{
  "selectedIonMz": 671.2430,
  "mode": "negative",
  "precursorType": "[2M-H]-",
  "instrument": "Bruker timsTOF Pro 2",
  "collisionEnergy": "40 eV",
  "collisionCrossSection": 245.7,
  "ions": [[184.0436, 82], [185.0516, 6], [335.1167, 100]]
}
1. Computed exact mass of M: 336.1256
2. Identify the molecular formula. C15H20N4O3S
